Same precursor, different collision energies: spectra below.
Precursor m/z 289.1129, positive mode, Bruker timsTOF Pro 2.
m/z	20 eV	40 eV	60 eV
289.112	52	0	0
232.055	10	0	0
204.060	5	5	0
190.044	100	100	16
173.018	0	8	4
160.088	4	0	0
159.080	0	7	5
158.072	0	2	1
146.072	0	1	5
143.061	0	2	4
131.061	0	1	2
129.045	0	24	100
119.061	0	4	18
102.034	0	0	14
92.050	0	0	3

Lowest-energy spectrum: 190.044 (C9H8N3S+) on top. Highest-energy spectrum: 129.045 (C8H5N2+) on top.
Adduct	[M+H]+
Formula	C14H16N4OS
Smiles	C=CCNC(=O)CSCc1nc(N)c2ccccc2n1
